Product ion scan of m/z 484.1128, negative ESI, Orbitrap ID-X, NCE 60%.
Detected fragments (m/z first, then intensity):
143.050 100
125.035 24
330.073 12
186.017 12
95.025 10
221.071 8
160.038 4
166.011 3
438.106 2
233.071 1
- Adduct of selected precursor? [M+HCOO]-
- From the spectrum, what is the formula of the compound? C23H16F3N3O3
- How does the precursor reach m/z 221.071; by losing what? C10H8F3NO4
- Annotated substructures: amide, alcohol, benzene ring, pyrimidine, trifluoromethyl
- Best-matching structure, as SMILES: O=C(Nc1cccc(C(F)(F)F)c1)c1cccc2cc(Oc3cc(CO)ncn3)ccc12
